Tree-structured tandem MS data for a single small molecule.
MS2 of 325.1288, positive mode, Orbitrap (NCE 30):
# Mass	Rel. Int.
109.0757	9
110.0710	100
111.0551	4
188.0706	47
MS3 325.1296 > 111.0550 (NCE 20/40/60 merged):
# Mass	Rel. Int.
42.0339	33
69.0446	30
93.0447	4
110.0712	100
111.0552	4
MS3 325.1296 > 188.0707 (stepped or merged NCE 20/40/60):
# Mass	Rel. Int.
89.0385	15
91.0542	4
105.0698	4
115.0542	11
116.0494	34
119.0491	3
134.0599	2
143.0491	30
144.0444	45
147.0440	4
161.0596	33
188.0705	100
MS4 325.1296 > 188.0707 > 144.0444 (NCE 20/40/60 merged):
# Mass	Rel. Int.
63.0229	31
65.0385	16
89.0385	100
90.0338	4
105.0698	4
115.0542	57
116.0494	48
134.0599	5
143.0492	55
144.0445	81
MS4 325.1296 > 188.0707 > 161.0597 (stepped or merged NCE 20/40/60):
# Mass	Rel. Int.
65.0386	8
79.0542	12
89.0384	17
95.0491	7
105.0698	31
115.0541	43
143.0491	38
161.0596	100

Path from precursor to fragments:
C17H17N4O3+ -(C6H7N3O)-> C11H10NO2+ -(C2H4O)-> C9H6NO+
C17H17N4O3+ -(C6H7N3O)-> C11H10NO2+ -(CHN)-> C10H9O2+
adduct	[M+H]+
formula	C17H16N4O3
smiles	Cc1ccc2c(c1)C(=O)N(C(C)C(=O)Nc1ccnc(C)n1)C2=O
